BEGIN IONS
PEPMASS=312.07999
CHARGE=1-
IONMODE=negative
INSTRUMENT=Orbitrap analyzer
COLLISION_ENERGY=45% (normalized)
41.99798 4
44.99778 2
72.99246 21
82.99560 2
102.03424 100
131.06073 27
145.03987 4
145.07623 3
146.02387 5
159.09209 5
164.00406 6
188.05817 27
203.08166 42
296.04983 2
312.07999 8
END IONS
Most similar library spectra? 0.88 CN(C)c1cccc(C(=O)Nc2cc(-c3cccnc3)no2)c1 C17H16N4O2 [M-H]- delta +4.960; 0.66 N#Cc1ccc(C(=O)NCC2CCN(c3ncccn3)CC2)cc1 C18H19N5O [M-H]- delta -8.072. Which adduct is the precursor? [M-H]-. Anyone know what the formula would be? C16H15N3O2S. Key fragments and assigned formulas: 188.05817 C10H8N2O2-, 164.00406 C7H4N2OS-, 145.07623 C9H9N2-, 145.03987 C8H5N2O-, 131.06073 C8H7N2-, 102.03424 C7H4N-, 41.99798 CNO-. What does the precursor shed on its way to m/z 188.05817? C6H6NS. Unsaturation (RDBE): 11. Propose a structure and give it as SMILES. c1cc(N(C)C)ccc1C(=O)Nc1cc(-c2cccs2)no1. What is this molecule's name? 4-(DIMETHYLAMINO)-N-[3-(THIOPHEN-2-YL)-1,2-OXAZOL-5-YL]BENZAMIDE.
